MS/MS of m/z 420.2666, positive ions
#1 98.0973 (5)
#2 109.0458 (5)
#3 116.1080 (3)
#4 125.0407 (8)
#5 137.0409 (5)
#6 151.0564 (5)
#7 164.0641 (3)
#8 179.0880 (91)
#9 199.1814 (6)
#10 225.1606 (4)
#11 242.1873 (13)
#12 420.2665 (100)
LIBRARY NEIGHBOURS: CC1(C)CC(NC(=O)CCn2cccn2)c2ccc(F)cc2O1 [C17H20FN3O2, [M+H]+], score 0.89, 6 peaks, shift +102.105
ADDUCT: [M+H]+
FORMULA: C23H34FN3O3
FRAGMENTS: 242.1873 C12H24N3O2+, 199.1814 C11H23N2O+, 179.0880 C11H12FO+, 151.0564 C9H8FO+, 137.0409 C8H6FO+, 125.0407 C7H6FO+, 109.0458 C7H6F+, 98.0973 C6H12N+
SMILES: CC1(C)CC(NC(=O)N2CCC(OCCN3CCCC3)CC2)c2ccc(F)cc2O1
INSTRUMENT: Bruker timsTOF Pro 2
COLLISION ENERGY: 20/40/60 eV combined
CCS: 194.7
